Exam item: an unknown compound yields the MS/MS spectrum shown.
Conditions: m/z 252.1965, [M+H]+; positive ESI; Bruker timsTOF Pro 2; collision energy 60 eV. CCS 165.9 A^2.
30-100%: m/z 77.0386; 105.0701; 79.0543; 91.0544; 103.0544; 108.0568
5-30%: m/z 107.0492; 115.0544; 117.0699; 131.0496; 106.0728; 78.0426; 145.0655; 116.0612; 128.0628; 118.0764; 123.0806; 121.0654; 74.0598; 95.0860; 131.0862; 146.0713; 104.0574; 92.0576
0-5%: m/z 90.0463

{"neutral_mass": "251.1885", "precursor_ion": "C15H26NO2+", "fragments": "105.0701 C8H9+, 103.0544 C8H7+, 91.0544 C7H7+, 79.0543 C6H7+, 77.0386 C6H5+", "diagnostic_ions": "77.0386 = phenyl", "formula": "C15H25NO2", "rdbe": "4", "groups": "alcohol; secondary amine; benzene ring", "smiles": "C(O)(CNC(C)(C)C)COc1cc(C)cc(C)c1"}
